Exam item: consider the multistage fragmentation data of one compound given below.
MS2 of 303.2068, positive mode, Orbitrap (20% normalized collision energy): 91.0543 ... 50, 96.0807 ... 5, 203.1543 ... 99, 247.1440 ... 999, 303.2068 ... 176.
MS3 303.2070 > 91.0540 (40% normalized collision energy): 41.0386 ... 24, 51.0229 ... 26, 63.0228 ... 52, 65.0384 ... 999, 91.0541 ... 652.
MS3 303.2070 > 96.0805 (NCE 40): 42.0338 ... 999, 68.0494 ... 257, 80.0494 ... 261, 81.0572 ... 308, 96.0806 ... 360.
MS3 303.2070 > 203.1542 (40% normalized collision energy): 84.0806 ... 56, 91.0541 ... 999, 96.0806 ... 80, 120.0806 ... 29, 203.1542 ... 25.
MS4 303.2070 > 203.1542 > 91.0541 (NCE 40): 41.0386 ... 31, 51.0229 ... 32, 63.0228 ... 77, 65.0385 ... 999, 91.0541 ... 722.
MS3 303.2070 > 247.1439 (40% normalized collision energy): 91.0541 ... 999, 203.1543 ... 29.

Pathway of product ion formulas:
C18H27N2O2+ -(C11H20N2O2)-> C7H7+
C18H27N2O2+ -(C12H17NO2)-> C6H10N+
C18H27N2O2+ -(C5H8O2)-> C13H19N2+ -(C6H12N2)-> C7H7+
C18H27N2O2+ -(C4H8)-> C14H19N2O2+
Question: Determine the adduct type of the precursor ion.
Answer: [M+H]+
Question: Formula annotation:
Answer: C18H26N2O2
Question: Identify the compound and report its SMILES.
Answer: CC(C)(C)OC(=O)N1CCC2(CN(Cc3ccccc3)C2)C1
